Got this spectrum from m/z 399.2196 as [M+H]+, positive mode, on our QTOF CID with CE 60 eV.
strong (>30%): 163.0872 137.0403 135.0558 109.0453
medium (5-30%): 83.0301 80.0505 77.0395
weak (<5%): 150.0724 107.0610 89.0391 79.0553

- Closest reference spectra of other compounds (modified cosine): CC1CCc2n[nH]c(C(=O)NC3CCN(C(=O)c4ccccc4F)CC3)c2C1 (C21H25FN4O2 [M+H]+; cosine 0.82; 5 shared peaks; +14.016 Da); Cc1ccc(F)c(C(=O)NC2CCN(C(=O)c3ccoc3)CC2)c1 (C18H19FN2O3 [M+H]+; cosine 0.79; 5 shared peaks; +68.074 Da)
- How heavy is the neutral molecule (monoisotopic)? 398.2118
- Which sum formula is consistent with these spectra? C22H27FN4O2
- Determine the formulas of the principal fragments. 137.0403 C8H6FO+, 135.0558 C7H7N2O+, 109.0453 C7H6F+
- Proposed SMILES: CCn1nc(C(=O)N2CCC(N(C)C(=O)c3ccc(F)cc3C)C2)cc1C1CC1
- Which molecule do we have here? N-[1-(5-cyclopropyl-1-ethyl-1H-pyrazole-3-carbonyl)pyrrolidin-3-yl]-4-fluoro-N,2-dimethylbenzamide
